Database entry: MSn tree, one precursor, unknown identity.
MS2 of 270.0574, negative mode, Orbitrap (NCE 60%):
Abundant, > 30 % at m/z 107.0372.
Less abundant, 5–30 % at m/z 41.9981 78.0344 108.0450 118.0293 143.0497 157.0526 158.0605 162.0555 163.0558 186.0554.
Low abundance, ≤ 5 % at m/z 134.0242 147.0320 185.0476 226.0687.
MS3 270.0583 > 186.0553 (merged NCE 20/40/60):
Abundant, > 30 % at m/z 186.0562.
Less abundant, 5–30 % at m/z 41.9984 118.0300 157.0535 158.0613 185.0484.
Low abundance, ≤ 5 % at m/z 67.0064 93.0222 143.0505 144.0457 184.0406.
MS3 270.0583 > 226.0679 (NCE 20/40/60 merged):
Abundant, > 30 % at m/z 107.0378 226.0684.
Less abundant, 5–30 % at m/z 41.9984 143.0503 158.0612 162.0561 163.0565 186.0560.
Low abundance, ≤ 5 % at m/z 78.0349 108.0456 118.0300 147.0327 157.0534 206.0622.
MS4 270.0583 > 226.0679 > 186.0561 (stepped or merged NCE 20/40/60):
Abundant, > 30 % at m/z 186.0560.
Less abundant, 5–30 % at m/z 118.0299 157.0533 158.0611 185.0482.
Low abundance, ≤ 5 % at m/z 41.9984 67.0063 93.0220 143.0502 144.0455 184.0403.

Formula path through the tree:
C12H10F2NO4- -(CH2F2O2)-> C11H8NO2-
C12H10F2NO4- -(CO2)-> C11H10F2NO2- -(F2H2)-> C11H8NO2-
{"adduct": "[M-H]-", "formula": "C12H11F2NO4", "smiles": "N(C(=O)C1CC(F)(F)C1)c1ccc(O)c(C(=O)O)c1", "name": "5-(3,3-difluorocyclobutaneamido)-2-hydroxybenzoic acid"}
